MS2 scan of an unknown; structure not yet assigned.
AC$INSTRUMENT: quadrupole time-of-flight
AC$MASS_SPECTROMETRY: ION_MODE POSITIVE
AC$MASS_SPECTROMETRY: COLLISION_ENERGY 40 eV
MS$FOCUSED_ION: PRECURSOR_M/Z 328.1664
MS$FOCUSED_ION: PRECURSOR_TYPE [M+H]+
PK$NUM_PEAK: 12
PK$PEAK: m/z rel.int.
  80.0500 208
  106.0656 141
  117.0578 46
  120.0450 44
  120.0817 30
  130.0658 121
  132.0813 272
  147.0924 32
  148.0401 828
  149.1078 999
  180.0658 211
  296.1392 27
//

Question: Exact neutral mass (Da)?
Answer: 327.1583
Question: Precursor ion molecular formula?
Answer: C18H22N3O3+
Question: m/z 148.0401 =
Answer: C8H6NO2+
Question: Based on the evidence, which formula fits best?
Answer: C18H21N3O3
Question: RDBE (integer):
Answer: 10
Question: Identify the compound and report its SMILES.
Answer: COC(=O)c1c(C)[nH]c(C(=O)N2CCCC2c2cccnc2)c1C
Question: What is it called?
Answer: methyl 2,4-dimethyl-5-[2-(pyridin-3-yl)pyrrolidine-1-carbonyl]-1H-pyrrole-3-carboxylate
